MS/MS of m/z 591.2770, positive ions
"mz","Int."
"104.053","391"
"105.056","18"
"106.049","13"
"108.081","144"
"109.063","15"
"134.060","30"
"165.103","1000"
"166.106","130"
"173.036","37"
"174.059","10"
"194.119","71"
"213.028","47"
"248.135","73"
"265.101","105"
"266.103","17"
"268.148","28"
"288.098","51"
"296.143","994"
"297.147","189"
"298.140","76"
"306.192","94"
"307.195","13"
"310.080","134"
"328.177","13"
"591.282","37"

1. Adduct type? [2M+H]+
2. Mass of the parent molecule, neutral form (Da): 295.1354
3. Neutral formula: C14H21N3O2S
4. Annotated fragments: 165.103 C9H13N2O+; 108.081 C7H10N+; 104.053 C4H10NS+
5. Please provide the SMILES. CNC(=O)c1ccc(C)c(NC(=O)C(N)CCSC)c1
6. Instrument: Bruker timsTOF Pro 2
7. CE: 20/40/60 eV combined
8. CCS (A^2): 235.6
